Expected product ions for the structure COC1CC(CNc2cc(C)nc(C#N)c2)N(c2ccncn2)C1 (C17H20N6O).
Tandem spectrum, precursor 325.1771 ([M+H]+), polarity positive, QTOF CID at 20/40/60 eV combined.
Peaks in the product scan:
{"mz": [325.178, 192.114, 120.057, 160.088, 198.104, 132.059, 108.057, 134.073], "h": [100, 70, 26, 21, 3, 3, 3, 2], "assignment": ["C17H21N6O+", "C10H14N3O+", "C6H6N3+", "C9H10N3+", "C12H12N3+", "", "C5H6N3+", "C7H8N3+"]}
Ion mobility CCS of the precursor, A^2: 181.1
